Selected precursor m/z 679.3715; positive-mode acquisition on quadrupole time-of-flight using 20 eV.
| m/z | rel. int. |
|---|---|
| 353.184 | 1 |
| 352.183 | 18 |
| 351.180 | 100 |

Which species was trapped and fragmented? [2M+Na]+. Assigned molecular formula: C18H24N4O2.
